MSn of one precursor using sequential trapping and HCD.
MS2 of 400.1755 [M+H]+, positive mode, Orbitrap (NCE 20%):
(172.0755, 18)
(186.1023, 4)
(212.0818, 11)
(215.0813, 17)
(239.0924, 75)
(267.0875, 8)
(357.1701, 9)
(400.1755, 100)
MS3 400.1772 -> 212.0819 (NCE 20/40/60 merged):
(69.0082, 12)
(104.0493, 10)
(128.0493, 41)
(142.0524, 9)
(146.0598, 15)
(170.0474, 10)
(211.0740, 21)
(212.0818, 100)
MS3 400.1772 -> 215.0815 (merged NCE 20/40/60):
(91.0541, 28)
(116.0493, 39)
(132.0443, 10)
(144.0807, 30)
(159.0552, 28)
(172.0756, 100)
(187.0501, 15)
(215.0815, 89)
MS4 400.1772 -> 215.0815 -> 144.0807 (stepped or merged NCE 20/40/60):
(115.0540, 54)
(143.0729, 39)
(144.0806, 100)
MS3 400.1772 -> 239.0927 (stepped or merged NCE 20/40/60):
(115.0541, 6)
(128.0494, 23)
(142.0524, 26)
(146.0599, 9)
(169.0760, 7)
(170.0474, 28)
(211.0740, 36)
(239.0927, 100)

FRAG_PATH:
C23H22N5O2+ -(C10H11NO)-> C13H11N4O+
{"formula": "C23H21N5O2", "smiles": "c1cccc(-c2cc3nn(CC(=O)N4CCCc5ccccc54)c(=O)n3c(C)n2)c1"}
